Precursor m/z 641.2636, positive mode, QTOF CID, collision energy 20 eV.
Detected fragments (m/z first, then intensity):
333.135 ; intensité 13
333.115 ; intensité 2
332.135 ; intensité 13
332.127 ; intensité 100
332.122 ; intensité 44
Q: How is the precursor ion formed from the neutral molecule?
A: [2M+Na]+
Q: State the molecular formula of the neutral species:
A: C19H19NO3
